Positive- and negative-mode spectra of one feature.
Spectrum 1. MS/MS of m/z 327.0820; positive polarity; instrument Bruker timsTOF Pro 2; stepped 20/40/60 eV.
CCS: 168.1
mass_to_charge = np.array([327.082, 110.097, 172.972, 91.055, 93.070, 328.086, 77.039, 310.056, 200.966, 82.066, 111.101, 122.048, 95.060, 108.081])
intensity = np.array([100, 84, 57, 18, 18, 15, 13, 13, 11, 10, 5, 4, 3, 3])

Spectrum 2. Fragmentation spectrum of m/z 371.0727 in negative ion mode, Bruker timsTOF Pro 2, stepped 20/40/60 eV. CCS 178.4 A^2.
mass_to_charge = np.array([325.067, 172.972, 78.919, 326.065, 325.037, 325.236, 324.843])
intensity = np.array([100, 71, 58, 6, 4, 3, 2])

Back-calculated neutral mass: 326.0747 from 327.0820 as [M+H]+, 326.0745 from 371.0727 as [M+HCOO]-.
FORMULA: C13H19BrN4O
FRAGMENTS: from the [M+H]+ precursor, 172.972 C5H6BrN2+; 110.097 C7H12N+; 93.070 C7H9+; 91.055 C7H7+; 77.039 C6H5+
SMILES: Cn1ncc(Br)c1CC(=O)NC1CC(N)C12CCC2
